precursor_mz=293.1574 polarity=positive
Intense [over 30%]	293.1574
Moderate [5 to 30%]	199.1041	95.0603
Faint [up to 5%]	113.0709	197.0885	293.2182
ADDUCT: [M+H]+
CANDIDATE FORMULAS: C15H18F2N4 (+0.6 ppm), C17H24O2S (+1.4 ppm), C9H20N6O5 (+2.1 ppm); 8 CHNOPSFCl formulas within 5 ppm
FORMULA: C15H18F2N4
PRECURSOR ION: C15H19F2N4+
FRAGMENTS: 199.1041 C10H13F2N2+; 197.0885 C10H11F2N2+; 95.0603 C5H7N2+
SMILES: Cc1cc(CN2CCN(c3cccc(F)c3F)CC2)n[nH]1
INSTRUMENT: Orbitrap ID-X
COLLISION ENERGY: 20% (normalized)
